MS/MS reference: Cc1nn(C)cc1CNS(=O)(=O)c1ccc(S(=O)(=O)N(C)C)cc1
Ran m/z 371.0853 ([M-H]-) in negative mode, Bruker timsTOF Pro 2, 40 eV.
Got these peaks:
BEGIN PEAKS
(95.061) 10 "C5H7N2-"
(141.003) 4 "C6H5O2S-"
(155.005) 21
(156.012) 33 "C6H6NO2S-"
(199.055) 16
(199.111) 58
(214.100) 23
(215.106) 100
(262.066) 19 "C12H12N3O2S-"
(263.017) 4 "C8H11N2O4S2-"
(263.071) 35
(307.125) 7
END PEAKS
